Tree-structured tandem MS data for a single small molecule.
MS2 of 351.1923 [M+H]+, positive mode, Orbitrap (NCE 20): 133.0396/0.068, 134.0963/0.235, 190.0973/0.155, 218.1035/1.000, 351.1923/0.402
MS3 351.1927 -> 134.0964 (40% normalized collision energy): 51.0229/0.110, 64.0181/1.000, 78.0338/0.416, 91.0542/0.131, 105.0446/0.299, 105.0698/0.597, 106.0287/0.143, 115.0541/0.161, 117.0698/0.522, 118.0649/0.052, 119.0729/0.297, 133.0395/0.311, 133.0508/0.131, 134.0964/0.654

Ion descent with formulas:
C19H23N6O+ -(C10H11N5O)-> C9H12N+
Question: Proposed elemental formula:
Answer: C19H22N6O
Question: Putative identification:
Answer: 3-methyl-N-[2-(1,2,3,4-tetrahydroisoquinolin-2-yl)propyl]-3H-[1,2,3]triazolo[4,5-b]pyridine-6-carboxamide
Question: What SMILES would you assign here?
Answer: CC(CNC(=O)c1cnc2c(c1)nnn2C)N1CCc2ccccc2C1
